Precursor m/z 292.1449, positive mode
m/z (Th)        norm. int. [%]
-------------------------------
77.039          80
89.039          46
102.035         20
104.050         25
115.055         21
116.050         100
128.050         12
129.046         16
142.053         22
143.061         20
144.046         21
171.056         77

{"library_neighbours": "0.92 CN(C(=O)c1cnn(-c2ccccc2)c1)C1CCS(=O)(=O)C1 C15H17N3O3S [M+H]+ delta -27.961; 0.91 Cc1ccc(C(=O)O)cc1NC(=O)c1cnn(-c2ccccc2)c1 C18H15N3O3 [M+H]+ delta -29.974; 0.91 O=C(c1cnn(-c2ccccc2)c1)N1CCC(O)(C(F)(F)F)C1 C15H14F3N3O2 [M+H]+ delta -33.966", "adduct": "[M+H]+", "candidate_formulas": "C18H17N3O (+1.6 ppm), C13H23FNO3P (-8.0 ppm), C11H22N3O4P (+9.7 ppm); 21 CHNOPSFCl formulas within 10 ppm", "formula": "C18H17N3O", "fragments": "171.056 C10H7N2O+, 116.050 C8H6N+, 77.039 C6H5+", "diagnostic_ions": "77.039 = phenyl", "smiles": "CCc1ccccc1NC(=O)c1cnn(-c2ccccc2)c1", "name": "N-(2-ethylphenyl)-1-phenyl-1H-pyrazole-4-carboxamide", "instrument": "Bruker timsTOF Pro 2", "collision_energy": "60 eV", "ccs": "173.1"}
